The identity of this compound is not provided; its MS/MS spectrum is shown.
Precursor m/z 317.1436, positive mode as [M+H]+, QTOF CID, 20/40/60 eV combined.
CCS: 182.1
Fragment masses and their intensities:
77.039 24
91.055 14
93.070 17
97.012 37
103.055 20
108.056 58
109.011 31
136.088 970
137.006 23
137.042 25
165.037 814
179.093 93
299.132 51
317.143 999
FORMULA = C16H20N4OS
SMILES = O=C(NCCc1nnc2n1CCC2)c1cc2c(s1)CCCC2
NAME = N-(2-{5H,6H,7H-pyrrolo[2,1-c][1,2,4]triazol-3-yl}ethyl)-4,5,6,7-tetrahydro-1-benzothiophene-2-carboxamide
